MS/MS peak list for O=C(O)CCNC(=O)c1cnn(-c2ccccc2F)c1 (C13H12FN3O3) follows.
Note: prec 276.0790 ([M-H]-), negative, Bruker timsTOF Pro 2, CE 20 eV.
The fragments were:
| m/z | rel. int. | ion |
|---|---|---|
| 276.0786 | 97 | C13H11FN3O3- |
| 204.0573 | 100 | C10H7FN3O- |
| 177.0468 | 49 |  |
| 161.0516 | 68 | C9H6FN2- |
| 141.0464 | 8 | C9H5N2- |
| 134.0420 | 2 |  |
